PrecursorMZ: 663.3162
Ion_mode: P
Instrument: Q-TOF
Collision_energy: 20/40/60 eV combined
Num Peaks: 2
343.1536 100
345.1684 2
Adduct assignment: [2M+Na]+. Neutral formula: C19H20N4O. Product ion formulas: 343.1536 C19H20N4NaO+.
